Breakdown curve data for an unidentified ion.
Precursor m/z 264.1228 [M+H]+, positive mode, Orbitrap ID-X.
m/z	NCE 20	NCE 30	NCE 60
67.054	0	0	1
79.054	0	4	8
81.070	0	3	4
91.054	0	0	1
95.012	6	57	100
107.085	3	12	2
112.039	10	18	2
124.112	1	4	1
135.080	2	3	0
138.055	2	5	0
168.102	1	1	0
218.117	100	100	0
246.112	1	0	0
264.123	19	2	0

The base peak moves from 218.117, C13H16NO2+, at the lowest energy to 95.012, C5H3O2+, at the highest.
FRAGMENTS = 218.117 C13H16NO2+, 112.039 C5H6NO2+, 107.085 C8H11+, 95.012 C5H3O2+
FORMULA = C14H17NO4
NAME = 1-(furan-2-carbonyl)-octahydro-1H-indole-2-carboxylic acid
SMILES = c1ccoc1C(=O)N1C(C(=O)O)CC2CCCCC21
